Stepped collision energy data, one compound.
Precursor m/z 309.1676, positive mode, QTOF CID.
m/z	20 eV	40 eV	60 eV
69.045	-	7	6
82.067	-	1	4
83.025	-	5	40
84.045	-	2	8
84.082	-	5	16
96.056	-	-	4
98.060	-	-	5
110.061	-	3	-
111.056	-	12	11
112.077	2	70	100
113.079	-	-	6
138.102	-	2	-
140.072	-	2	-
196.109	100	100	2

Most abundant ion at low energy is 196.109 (C9H14N3O2+); at high energy it is 112.077 (C6H10NO+).
By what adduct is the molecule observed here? [M+H]+
Fragment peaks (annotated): 196.109 C9H14N3O2+, 112.077 C6H10NO+, 111.056 C5H7N2O+, 84.082 C5H10N+, 83.025 C3H3N2O+
Formula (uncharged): C13H20N6O3
Propose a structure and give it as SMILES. C1(c2nc(C)no2)CN(Cc2nc(N(C)C)no2)CC(C)O1
